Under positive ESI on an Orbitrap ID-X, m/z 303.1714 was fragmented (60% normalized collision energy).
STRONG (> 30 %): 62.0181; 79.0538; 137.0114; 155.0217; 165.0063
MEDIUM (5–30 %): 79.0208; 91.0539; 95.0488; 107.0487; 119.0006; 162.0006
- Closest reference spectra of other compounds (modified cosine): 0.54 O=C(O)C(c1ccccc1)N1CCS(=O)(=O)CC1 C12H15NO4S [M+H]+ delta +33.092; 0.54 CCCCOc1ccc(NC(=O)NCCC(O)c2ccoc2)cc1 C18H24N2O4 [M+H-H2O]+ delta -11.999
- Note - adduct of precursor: [M+H]+
- Molecular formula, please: C17H22N2O3
- Exercise: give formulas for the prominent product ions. 91.0539 C7H7+
- Structure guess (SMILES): O=C(NCCCc1ccccc1)NCCC(O)c1ccoc1
